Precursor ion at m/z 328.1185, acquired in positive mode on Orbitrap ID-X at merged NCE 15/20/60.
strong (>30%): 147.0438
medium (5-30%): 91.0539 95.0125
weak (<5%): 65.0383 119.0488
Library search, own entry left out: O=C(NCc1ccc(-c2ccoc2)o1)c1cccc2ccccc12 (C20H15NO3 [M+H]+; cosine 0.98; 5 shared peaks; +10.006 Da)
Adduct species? [M+H]+
Possible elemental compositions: C10H19ClFN5O4 (+0.8 ppm), C14H13F4N5 (+1.6 ppm), C18H17NO5 (+1.7 ppm), C13H18ClF4N3 (-4.0 ppm); 22 CHNOPSFCl formulas within 5 ppm
What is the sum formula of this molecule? C18H17NO5
Fragmentation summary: 147.0438 C9H7O2+, 119.0488 C8H7O+, 91.0539 C7H7+
Rings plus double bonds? 11
Functional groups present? amide; methoxy; benzene ring; furan
Best-matching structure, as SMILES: COc1ccccc1OCC(=O)NCc1ccc(-c2ccco2)o1
